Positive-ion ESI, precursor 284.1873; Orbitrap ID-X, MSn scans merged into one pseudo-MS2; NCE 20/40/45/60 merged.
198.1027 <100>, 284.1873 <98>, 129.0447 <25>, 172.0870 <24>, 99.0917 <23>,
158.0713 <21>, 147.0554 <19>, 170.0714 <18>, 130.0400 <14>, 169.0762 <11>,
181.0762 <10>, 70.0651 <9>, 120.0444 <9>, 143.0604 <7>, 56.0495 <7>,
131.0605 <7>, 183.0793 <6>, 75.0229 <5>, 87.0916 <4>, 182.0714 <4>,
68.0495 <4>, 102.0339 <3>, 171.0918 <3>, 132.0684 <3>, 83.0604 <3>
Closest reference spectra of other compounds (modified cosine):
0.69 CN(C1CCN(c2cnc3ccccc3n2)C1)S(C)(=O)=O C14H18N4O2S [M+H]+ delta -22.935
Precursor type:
[M+H]+
Assigned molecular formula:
C16H21N5
Identify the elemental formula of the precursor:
C16H22N5+
Substructure-indicative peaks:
70.0651 = pyrrolinium (proline/pyrrolidine immonium)
Can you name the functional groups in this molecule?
secondary amine, tertiary amine, benzene ring, piperazine, pyrrolidine
Structure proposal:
c1ccc2nc(N3CCC(N4CCNCC4)C3)cnc2c1
